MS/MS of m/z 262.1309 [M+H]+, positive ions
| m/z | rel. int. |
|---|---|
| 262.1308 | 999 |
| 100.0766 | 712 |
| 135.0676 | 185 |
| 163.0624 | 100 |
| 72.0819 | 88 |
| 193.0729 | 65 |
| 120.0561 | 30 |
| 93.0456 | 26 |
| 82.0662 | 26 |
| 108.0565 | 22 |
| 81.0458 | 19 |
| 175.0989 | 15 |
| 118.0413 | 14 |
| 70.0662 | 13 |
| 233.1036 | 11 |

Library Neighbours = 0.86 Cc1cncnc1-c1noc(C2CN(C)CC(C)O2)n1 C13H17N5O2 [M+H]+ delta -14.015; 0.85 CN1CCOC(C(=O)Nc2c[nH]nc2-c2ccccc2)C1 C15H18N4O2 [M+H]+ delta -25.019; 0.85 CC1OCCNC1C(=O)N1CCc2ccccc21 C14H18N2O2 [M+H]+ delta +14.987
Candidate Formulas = C7H18F3N5S (+0.5 ppm), C10H20N3O3P (-2.3 ppm), C12H15N5O2 (+4.0 ppm), C9H19ClF3N3 (+6.4 ppm), C11H19NO6 (+9.1 ppm); 13 CHNOPSFCl formulas within 10 ppm
Formula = C12H15N5O2
Fragments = 163.0624 C7H7N4O+; 135.0676 C6H7N4+; 100.0766 C5H10NO+
Smiles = Cc1cncnc1-c1noc(C2CNCC(C)O2)n1
Name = (2R,6R)-2-methyl-6-[3-(5-methylpyrimidin-4-yl)-1,2,4-oxadiazol-5-yl]morpholine
Instrument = Bruker timsTOF Pro 2
Collision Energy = 20/40/60 eV combined
Ccs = 162.8
